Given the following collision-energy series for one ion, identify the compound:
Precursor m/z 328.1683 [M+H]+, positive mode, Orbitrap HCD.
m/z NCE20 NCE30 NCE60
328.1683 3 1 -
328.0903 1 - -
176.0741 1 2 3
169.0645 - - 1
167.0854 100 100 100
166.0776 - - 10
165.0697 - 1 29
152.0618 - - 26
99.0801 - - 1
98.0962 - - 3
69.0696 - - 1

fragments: 167.0854 C13H11+; 165.0697 C13H9+
formula: C23H21NO
smiles: c1(C(NC(=O)C2CC2c2ccccc2)c2ccccc2)ccccc1
